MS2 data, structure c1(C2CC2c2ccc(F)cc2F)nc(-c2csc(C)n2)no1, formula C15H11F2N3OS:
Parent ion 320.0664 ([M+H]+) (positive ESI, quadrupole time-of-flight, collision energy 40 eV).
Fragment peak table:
163.0357:100 153.0514:97[C9H7F2+] 133.0452:67[C9H6F+] 181.0462:36 127.0357:31[C7H5F2+] 191.0418:22[C10H5F2N2+] 151.0356:18[C9H5F2+] 161.0402:6
